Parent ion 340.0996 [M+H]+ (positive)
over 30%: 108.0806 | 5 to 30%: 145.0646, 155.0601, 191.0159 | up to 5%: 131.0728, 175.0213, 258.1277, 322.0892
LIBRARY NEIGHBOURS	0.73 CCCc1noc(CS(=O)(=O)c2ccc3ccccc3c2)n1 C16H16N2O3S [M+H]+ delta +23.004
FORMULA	C19H17NO3S
FRAGMENTS	322.0892 C19H16NO2S+, 191.0159 C10H7O2S+, 108.0806 C7H10N+
RDBE	12
GROUPS	amide; sulfone; benzene ring
SMILES	Cc1cccc(NC(=O)CS(=O)(=O)c2ccc3ccccc3c2)c1
INSTRUMENT	Orbitrap ID-X
COLLISION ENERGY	NCE 30
